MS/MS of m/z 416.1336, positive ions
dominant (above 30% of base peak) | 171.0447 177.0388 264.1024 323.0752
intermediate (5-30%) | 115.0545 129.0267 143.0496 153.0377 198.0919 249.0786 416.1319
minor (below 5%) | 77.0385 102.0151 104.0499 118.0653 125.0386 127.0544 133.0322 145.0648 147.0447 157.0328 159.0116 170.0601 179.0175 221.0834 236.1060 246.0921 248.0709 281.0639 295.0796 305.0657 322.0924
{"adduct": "[M+H]+", "formula": "C20H16F3N5O2", "smiles": "c1ccccc1NC(=O)C1=C(C)Nc2nc(C(F)(F)F)nn2C1c1cccc(O)c1", "name": "7-(3-hydroxyphenyl)-5-methyl-N-phenyl-2-(trifluoromethyl)-4H,7H-[1,2,4]triazolo[1,5-a]pyrimidine-6-carboxamide", "instrument": "Bruker timsTOF Pro 2", "collision_energy": "20/40/60 eV combined", "ccs": "197.6"}
